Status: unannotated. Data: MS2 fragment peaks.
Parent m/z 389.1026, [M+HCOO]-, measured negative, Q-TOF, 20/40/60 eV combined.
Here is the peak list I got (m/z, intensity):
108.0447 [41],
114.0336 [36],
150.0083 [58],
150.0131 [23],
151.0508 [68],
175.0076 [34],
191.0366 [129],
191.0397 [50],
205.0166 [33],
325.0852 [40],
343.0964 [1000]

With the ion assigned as [M+HCOO]-, the free molecule has mass 389.1026 - 44.9982 = 344.1044.
91 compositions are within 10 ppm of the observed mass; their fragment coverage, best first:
C14H20N2O6S +0.6 ppm, 100%
C17H17ClN4O2 +1.1 ppm, 100%
C16H17N4O3P +1.7 ppm, 100%
C15H13FN6O3 +3.1 ppm, 100%
Fragment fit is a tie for C17H17ClN4O2 and C14H20N2O6S. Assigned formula C17H17ClN4O2 (+1.1 ppm, RDBE 11).
Annotated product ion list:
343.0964 C17H16ClN4O2-, loss of formic acid from the adduct (CH2O2)
325.0852 C17H14ClN4O-, loss of CH4O3
191.0397 C10H8ClN2-, loss of C8H10N2O4
151.0508 C7H7N2O2-, loss of C11H11ClN2O2
108.0447 C6H6NO-, loss of C12H12ClN3O3
Q: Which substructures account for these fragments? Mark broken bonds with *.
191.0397 *c1cn(-c2ccc(Cl)cc2)nc1C
151.0508 *C(=O)NCc1nc(C)c(C)o1
108.0447 *Cc1nc(C)c(C)o1
Best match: Cc1nn(-c2ccc(Cl)cc2)cc1C(=O)NCc1nc(C)c(C)o1 [C17H17ClN4O2]
